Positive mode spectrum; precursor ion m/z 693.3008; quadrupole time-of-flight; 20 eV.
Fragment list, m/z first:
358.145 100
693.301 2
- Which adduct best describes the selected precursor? [2M+Na]+
- What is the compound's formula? C18H25NO3S
- RDBE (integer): 7
